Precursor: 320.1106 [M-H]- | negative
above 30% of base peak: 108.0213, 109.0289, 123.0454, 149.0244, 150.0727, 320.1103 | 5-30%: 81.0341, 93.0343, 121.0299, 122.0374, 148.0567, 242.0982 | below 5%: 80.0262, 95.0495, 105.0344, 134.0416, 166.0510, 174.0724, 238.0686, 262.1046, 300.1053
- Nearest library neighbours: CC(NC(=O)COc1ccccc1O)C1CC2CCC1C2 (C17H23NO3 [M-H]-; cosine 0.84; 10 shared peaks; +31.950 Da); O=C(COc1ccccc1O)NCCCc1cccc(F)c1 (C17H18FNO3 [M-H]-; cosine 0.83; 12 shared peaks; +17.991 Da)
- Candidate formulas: C17H17F2NO3 (+0.7 ppm), C11H19N3O8 (+2.1 ppm), C8H22F2N5O2PS (-6.6 ppm), C9H22ClF2N5OS (-7.1 ppm), C11H20ClN5O4 (-7.8 ppm); 48 CHNOPSFCl formulas within 10 ppm
- Which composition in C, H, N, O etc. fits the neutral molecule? C17H17F2NO3
- Determine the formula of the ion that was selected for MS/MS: C17H16F2NO3-
- Formula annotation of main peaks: 150.0727 C9H9FN-, 149.0244 C8H5O3-, 148.0567 C9H7FN-, 123.0454 C7H7O2-, 121.0299 C7H5O2-, 109.0289 C6H5O2-, 108.0213 C6H4O2-, 81.0341 C5H5O-
- Key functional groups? amide; phenol; benzene ring; aryl fluoride
- Which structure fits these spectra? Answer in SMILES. CC(CNC(=O)COc1ccccc1O)c1ccc(F)cc1F
- MS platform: Bruker timsTOF Pro 2
- Which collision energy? 20/40/60 eV combined
- Collision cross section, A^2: 169.1
